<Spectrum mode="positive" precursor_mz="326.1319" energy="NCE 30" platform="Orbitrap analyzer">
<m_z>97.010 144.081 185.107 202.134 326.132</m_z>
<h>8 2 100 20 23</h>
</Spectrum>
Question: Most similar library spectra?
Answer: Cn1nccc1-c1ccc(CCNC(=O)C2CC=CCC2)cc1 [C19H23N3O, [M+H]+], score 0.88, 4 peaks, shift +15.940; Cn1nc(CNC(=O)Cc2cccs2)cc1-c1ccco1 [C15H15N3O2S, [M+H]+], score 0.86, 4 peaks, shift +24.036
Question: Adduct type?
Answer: [M+H]+
Question: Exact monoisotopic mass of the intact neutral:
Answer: 325.1249
Question: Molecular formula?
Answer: C18H19N3OS
Question: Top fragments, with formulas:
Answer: 202.134 C12H16N3+; 185.107 C12H13N2+; 97.010 C5H5S+
Question: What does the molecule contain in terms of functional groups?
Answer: amide; benzene ring; thiophene; pyrazole
Question: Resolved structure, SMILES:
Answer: Cn1cc(-c2ccc(CCNC(=O)Cc3ccsc3)cc2)cn1
